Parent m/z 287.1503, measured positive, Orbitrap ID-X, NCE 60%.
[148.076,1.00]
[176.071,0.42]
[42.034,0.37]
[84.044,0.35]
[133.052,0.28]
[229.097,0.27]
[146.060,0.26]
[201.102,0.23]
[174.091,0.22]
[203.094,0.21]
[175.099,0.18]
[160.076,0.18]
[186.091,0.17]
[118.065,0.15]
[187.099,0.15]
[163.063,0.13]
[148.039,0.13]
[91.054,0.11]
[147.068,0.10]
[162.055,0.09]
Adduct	[M+H]+
Neutral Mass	286.1430
Formula	C15H18N4O2
Fragments	176.071 C10H10NO2+, 175.099 C11H13NO+, 174.091 C11H12NO+, 148.076 C9H10NO+, 146.060 C9H8NO+, 133.052 C8H7NO+, 84.044 C4H6NO+, 42.034 C2H4N+
Smiles	COc1ccc2c(c1)CCCCN2C(=O)c1cn(C)nn1
